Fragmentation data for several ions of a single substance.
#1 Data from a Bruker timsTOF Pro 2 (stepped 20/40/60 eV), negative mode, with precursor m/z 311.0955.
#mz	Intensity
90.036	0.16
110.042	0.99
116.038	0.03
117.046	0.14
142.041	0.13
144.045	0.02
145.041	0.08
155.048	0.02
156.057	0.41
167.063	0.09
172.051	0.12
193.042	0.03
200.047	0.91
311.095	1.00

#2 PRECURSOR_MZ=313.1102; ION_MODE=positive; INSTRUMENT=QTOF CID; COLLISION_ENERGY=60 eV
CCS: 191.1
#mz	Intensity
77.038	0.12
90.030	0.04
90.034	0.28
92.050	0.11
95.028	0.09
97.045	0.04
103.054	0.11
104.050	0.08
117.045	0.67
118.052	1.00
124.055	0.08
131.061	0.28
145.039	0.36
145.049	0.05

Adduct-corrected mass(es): 312.1028 from 311.0955 as [M-H]-; 312.1029 from 313.1102 as [M+H]+.
What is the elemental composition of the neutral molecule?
C16H13FN4O2
What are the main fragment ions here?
from the [M-H]- precursor, 200.047 C10H6N3O2-, 156.057 C9H6N3-, 142.041 C8H4N3-, 117.046 C7H5N2-, 110.042 C6H5FN-
What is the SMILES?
O=C(CNC(=O)c1ccc2[nH]ncc2c1)Nc1cccc(F)c1
